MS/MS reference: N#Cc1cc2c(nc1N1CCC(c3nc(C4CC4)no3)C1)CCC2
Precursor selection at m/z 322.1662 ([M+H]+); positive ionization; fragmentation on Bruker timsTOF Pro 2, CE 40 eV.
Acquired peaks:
>30%: [172.0881 [C10H10N3+],195.0928 [C13H11N2+],212.1192 [C13H14N3+],222.1036,238.0987 [C14H12N3O+],240.1146 [C14H14N3O+]]
5-30%: [143.0613 [C9H7N2+],145.0770 [C9H9N2+],160.0889 [C9H10N3+],170.0738 [C10H8N3+],184.0895 [C11H10N3+],185.1074 [C12H13N2+],197.0963,210.1035 [C13H12N3+]]
<5%: [116.0503 [C8H6N+],183.0930 [C12H11N2+]]
CCS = 178.1
